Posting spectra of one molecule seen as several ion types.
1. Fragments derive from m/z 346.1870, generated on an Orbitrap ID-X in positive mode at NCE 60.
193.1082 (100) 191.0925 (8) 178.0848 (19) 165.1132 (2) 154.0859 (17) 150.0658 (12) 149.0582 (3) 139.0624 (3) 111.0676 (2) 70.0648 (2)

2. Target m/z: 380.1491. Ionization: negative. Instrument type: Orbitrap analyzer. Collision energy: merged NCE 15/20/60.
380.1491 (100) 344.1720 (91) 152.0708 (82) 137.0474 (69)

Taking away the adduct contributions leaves 345.1797 from 346.1870 as [M+H]+, 345.1797 from 380.1491 as [M+Cl]-.
formula: C17H23N5O3
fragments: from the [M+Cl]- precursor, 344.1720 C17H22N5O3-
smiles: COc1cc(NC(=O)Nc2c(C)nc(N(C)C)nc2C)cc(OC)c1
